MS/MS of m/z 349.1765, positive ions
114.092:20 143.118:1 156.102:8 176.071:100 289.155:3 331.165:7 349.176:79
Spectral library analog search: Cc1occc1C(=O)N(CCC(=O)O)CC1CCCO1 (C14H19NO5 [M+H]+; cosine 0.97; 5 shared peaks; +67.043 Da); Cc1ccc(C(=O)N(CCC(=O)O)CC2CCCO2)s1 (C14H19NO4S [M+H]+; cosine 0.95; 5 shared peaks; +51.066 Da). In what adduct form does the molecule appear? [M+H]+. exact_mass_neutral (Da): 348.1685. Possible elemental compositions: C13H27F3N2O3S (-0.6 ppm), C24H22F2 (+0.8 ppm), C18H24N2O5 (+2.0 ppm), C11H22ClFN10 (-2.7 ppm), C21H29ClS (+3.9 ppm); 54 CHNOPSFCl formulas within 10 ppm. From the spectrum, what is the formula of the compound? C18H24N2O5. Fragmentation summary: 331.165 C18H23N2O4+, 176.071 C10H10NO2+, 156.102 C8H14NO2+, 114.092 C6H12NO+. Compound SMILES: CC(=O)NCc1ccc(C(=O)N(CCC(=O)O)CC2CCCO2)cc1. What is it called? 3-{1-[4-(acetamidomethyl)phenyl]-N-[(oxolan-2-yl)methyl]formamido}propanoic acid. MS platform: Bruker timsTOF Pro 2. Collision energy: 20 eV. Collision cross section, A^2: 181.2.
